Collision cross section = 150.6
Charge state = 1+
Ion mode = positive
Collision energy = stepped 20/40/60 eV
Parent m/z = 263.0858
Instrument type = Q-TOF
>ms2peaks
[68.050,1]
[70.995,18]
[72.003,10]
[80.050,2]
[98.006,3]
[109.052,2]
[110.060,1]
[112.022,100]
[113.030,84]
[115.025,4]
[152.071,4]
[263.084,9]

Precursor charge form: [M+H]+
neutral_monoisotopic_mass: 262.0776
What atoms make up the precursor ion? C13H15N2O2S+
Key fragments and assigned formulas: 152.071 C8H10NO2+; 113.030 C5H7NS+; 112.022 C5H6NS+; 98.006 C4H4NS+
Neutral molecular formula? C13H14N2O2S
Q: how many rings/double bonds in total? 8
Library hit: N-{4-[(2-methyl-1,3-thiazol-5-yl)methoxy]phenyl}acetamide
Elucidated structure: c1(COc2ccc(NC(C)=O)cc2)cnc(C)s1
